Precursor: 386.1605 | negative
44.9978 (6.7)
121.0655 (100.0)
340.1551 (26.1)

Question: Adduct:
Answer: [M+HCOO]-
Question: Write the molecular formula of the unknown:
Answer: C20H23NO4
Question: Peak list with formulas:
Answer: 340.1551 C20H22NO4-, 121.0655 C8H9O-, 44.9978 CHO2-
Question: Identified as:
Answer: methyl 3-{[4-(2,4-dimethylphenoxy)butanoyl]amino}benzoate
Question: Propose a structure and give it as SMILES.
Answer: COC(=O)c1cccc(NC(=O)CCCOc2ccc(C)cc2C)c1
Question: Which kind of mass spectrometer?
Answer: Orbitrap ID-X
Question: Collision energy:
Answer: 15% (normalized)
